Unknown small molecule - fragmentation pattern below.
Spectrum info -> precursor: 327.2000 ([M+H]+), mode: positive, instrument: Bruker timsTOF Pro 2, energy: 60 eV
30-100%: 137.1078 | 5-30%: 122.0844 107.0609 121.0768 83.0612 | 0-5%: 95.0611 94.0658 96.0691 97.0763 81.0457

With [M+H]+ as the ion type, we get M = 327.2000 - 1.0073 = 326.1927.
25 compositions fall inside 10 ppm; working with C16H24F2N4O (+2.8 ppm; RDBE 6).
Explained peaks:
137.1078 C8H13N2+, loss of C8H12F2N2O
122.0844 C7H10N2+, loss of C9H15F2N2O
107.0609 C6H7N2+, loss of C10H18F2N2O
83.0612 C4H7N2+, loss of C12H18F2N2O
Final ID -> Cn1ccnc1C1N(C(=O)NC2CCC(F)(F)CC2)CC1(C)C | C16H24F2N4O
